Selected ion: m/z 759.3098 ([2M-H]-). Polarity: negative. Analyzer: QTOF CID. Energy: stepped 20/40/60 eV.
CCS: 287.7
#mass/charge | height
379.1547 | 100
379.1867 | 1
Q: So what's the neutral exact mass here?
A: 380.1597
Q: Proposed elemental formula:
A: C19H20N6O3
